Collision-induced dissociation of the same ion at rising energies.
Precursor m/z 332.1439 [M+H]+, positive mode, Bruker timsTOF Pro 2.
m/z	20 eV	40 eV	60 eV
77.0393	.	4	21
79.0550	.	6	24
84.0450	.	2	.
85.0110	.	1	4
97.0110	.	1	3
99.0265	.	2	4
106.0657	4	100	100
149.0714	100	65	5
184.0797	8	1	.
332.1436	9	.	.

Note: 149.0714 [C8H9N2O+] is the top peak at low CE, replaced by 106.0657 [C7H8N+] once the energy is high.
1. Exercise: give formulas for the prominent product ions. 149.0714 C8H9N2O+, 106.0657 C7H8N+, 77.0393 C6H5+
2. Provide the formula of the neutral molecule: C17H21N3O2S
3. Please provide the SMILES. Cc1cccc(CNC(=O)N2CC(C)OC(c3ccsc3)C2)n1
